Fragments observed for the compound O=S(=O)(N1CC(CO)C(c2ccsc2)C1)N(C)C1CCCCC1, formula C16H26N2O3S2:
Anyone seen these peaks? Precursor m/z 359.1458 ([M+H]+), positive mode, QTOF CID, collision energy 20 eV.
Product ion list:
277.0679:100[C10H17N2O3S2+] 359.1467:41[C16H27N2O3S2+] 259.0578:13[C10H15N2O2S2+] 182.0641:8[C9H12NOS+] 123.0256:8[C7H7S+] 137.0425:7[C8H9S+] 149.0425:6[C9H9S+] 164.0533:4[C9H10NS+] 246.0261:4[C9H12NO3S2+] 152.0536:3[C8H10NS+] 193.0645:3 205.1017:2 228.0157:2[C9H10NO2S2+]
Ion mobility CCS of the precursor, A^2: 182.2
